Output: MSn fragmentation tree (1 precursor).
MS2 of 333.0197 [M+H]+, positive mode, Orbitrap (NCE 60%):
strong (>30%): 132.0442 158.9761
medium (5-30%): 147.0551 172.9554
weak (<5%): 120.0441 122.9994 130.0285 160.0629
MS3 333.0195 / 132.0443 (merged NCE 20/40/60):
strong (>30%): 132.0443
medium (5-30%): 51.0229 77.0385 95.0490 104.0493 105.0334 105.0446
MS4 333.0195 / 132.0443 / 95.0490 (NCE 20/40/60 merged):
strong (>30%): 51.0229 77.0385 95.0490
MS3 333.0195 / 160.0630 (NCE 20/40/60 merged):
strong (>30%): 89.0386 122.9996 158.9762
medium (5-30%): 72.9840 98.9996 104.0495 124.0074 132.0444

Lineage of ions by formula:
C16H11Cl2N2O2+, minus C7H3Cl2O gives C9H8N2O+
Question: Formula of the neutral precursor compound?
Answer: C16H10Cl2N2O2
Question: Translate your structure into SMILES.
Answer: O=C(Cn1cnc2ccccc2c1=O)c1ccc(Cl)c(Cl)c1
